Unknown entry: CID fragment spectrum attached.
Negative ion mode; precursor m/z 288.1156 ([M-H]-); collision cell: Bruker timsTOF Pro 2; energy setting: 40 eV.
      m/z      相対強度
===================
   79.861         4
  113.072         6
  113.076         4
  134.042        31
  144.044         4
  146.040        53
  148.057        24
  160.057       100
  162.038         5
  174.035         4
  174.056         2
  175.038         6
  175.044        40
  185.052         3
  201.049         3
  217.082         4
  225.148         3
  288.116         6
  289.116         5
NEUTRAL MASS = 289.1227
PRECURSOR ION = C15H15FN3O2-
FORMULA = C15H16FN3O2
SMILES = CCN1CN(C(=O)Cc2c[nH]c3cc(F)ccc23)CC1=O
